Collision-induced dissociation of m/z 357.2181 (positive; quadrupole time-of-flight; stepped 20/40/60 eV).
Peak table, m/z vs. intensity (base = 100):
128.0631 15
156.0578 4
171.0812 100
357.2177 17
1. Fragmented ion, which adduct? [M+H]+
2. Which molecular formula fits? C21H28N2O3
3. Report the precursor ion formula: C21H29N2O3+
4. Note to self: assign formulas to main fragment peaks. 171.0812 C12H11O+, 156.0578 C11H8O+, 128.0631 C10H8+
5. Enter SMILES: COc1ccc2cc(CN3CCCC(O)(CC(=O)N(C)C)C3)ccc2c1
